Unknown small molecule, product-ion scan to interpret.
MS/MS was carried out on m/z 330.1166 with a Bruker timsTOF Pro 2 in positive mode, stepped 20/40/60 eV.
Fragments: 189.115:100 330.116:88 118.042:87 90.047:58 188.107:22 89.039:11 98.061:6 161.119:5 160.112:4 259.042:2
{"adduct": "[M+H]+", "formula": "C18H19NO3S", "smiles": "O=C(c1ccc(CS(=O)(=O)c2ccccc2)cc1)N1CCCC1"}
